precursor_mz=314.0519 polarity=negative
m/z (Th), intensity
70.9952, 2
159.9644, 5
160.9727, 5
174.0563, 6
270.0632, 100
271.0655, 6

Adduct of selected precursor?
[M-H]-
Monoisotopic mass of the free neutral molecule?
315.0599
Candidate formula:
C13H17NO4S2
Neutral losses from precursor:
CO2 (carbon dioxide) to 270.0632
Identify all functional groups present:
carboxylic acid; sulfonamide; pyrrolidine; thiophene
Structure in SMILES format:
Cc1cc(S(=O)(=O)N2CC3CCCC3C2)sc1C(=O)O
Q: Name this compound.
3-methyl-5-{octahydrocyclopenta[c]pyrrole-2-sulfonyl}thiophene-2-carboxylic acid
Instrument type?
Bruker timsTOF Pro 2
Collision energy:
stepped 20/40/60 eV
Collision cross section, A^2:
173.9
